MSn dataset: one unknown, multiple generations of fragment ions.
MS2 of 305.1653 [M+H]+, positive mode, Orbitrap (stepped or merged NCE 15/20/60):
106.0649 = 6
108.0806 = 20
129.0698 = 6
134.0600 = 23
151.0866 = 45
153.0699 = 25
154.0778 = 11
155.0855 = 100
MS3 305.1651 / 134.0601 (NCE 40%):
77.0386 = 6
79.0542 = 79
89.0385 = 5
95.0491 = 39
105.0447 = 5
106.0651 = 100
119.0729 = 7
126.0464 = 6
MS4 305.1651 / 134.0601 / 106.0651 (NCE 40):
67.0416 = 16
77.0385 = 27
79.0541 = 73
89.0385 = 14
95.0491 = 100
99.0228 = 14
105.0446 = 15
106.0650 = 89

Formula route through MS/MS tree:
C20H21N2O+, minus C12H13N gives C8H8NO+, minus CO gives C7H8N+
Elemental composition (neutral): C20H20N2O
Give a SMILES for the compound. Cc1ccc(N)cc1C(=O)NC(C)c1cccc2ccccc12
